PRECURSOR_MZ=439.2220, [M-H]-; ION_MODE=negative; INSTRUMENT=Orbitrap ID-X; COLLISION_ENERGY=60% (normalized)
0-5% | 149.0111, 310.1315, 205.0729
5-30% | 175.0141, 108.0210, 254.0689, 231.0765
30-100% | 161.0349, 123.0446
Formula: C25H32N2O5
Smiles: C(C)(C)CCN1C(=O)C(C)(C)COc2ccc(NC(=O)COc3cccc(OC)c3)cc21
